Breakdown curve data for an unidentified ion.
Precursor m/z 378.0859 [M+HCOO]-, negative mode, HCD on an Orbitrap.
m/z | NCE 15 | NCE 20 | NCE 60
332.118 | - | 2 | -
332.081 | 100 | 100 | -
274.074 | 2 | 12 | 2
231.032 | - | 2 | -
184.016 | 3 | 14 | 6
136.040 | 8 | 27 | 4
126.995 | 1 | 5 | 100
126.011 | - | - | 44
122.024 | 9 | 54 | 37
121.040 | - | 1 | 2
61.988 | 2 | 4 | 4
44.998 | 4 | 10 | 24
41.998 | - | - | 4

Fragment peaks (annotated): 332.081 C16H15ClN3O3-. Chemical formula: C16H16ClN3O3. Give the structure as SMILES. O=C(COc1ccccc1Cl)NCCNC(=O)c1cccnc1.
